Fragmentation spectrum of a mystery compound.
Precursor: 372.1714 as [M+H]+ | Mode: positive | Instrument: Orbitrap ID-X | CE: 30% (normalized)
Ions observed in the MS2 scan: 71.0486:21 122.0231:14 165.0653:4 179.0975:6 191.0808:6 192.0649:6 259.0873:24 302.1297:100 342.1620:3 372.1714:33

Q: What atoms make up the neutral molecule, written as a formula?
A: C20H22FN3O3
Q: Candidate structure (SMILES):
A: O=C(c1ccnc(OC2CCOC2)c1)N1CCN(c2ccc(F)cc2)CC1
